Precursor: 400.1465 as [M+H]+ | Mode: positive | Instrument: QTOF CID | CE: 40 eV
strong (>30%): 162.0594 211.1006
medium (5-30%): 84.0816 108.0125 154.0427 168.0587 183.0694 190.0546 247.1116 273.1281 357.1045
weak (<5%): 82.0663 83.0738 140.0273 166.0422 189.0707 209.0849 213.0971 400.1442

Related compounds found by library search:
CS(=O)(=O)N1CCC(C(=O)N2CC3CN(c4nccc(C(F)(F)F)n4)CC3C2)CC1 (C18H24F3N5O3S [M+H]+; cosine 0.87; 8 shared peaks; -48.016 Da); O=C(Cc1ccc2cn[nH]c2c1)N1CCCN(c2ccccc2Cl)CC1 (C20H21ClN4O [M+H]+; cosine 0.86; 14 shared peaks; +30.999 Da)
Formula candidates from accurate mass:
C18H26ClN3O3S (+2.2 ppm), C16H22F5N3OS (-2.9 ppm), C13H27Cl2N7OS (+4.4 ppm); 133 CHNOPSFCl formulas within 10 ppm
Which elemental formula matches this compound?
C18H26ClN3O3S
Composition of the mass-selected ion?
C18H27ClN3O3S+
Main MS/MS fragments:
211.1006 C11H16ClN2+; 162.0594 C6H12NO2S+; 84.0816 C5H10N+
Diagnostic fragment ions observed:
84.0816 = tetrahydropyridinium (piperidine type)
Molecule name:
1-(2-chlorophenyl)-4-(1-methanesulfonylpiperidine-4-carbonyl)-1,4-diazepane
SMILES:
C1CCN(c2ccccc2Cl)CCN1C(=O)C1CCN(S(C)(=O)=O)CC1
